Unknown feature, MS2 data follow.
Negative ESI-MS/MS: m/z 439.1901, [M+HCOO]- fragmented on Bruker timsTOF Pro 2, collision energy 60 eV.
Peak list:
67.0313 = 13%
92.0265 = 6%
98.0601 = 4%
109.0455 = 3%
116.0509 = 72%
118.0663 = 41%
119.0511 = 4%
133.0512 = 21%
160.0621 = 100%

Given [M+HCOO]-, one obtains M = 439.1901 - 44.9982 = 394.1919 Da.
formula_candidates=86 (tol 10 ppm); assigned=C21H23FN6O; error=+0.4 ppm; rdbe=13
Annotated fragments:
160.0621 C7H6N5-, loss of C15H18FNO3
118.0663 C8H8N-, loss of C14H16FN5O3
116.0509 C8H6N-, loss of C14H18FN5O3
98.0601 C5H8NO-, loss of C17H16FN5O2
Top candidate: N-[2-(2-fluorophenyl)ethyl]-1-[6-(1H-pyrazol-1-yl)pyrazin-2-yl]piperidine-4-carboxamide, C21H23FN6O, SMILES O=C(NCCc1ccccc1F)C1CCN(c2cncc(-n3cccn3)n2)CC1
